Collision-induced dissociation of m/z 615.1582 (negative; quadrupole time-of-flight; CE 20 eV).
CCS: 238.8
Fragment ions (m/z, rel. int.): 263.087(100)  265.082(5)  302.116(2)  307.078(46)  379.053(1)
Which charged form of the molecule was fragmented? [2M-H]-
Give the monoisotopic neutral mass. 308.0831
Molecular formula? C14H16N2O4S
Which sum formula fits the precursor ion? C28H31N4O8S2-
